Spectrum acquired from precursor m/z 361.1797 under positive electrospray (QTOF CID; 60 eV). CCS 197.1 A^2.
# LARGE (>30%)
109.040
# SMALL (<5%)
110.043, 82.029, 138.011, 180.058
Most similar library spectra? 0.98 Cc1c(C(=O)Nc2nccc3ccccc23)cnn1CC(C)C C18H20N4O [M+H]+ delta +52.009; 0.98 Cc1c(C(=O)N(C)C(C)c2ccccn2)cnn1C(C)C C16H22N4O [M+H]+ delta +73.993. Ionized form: [M+H]+. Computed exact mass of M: 360.1717. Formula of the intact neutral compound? C19H25ClN4O. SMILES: Cc1nn(C(C)(C)C)cc1C(=O)NC1CCN(c2ccc(Cl)cc2)C1. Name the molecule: 1-tert-butyl-N-[1-(4-chlorophenyl)pyrrolidin-3-yl]-3-methyl-1H-pyrazole-4-carboxamide.
